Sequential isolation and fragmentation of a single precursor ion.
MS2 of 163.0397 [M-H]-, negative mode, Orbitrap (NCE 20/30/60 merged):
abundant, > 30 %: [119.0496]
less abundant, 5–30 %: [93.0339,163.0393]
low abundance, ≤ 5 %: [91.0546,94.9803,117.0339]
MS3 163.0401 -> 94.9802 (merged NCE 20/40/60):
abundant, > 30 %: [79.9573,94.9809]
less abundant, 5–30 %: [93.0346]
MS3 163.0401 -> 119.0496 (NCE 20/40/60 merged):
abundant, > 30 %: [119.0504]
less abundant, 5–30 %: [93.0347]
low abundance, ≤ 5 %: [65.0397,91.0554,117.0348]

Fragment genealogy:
C9H7O3- -(CO2)-> C8H7O-
Q: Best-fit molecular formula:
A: C9H8O3
Q: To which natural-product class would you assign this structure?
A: Shikimates and Phenylpropanoids; Phenylpropanoids (C6-C3)
Q: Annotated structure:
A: O=C(O)C=Cc1ccc(O)cc1
Q: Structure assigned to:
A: p-coumaric acid
Q: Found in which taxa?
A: Olea europaea, Vitis vinifera, Malus pumila, Malus domestica and others
